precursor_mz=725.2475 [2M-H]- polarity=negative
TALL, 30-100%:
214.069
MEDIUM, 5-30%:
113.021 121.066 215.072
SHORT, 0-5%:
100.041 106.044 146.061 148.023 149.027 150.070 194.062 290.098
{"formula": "C19H19F2NO4", "precursor_ion": "C38H37F4N2O8-", "smiles": "COc1ccccc1CC(=O)N(CCC(=O)O)Cc1cccc(F)c1F", "instrument": "Bruker timsTOF Pro 2", "collision_energy": "60 eV", "ccs": "255.8"}
